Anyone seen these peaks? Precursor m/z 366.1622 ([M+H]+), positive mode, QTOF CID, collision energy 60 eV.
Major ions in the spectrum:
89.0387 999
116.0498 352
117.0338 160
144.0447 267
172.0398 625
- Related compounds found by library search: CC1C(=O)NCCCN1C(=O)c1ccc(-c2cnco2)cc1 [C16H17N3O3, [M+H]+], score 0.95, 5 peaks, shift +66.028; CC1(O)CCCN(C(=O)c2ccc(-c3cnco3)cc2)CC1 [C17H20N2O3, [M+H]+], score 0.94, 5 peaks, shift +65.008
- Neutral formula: C21H20FN3O2
- Enter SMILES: O=C(c1ccc(-c2cnco2)cc1)N1CCC(Nc2ccc(F)cc2)CC1
